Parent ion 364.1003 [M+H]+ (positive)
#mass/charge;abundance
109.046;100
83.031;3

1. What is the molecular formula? C18H18FNO4S
2. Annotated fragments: 109.046 C7H6F+
3. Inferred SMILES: CC(OCc1ccc(F)cc1)C(=O)NC1CS(=O)(=O)c2ccccc21
4. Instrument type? Bruker timsTOF Pro 2
5. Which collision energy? 40 eV
6. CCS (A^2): 175.8
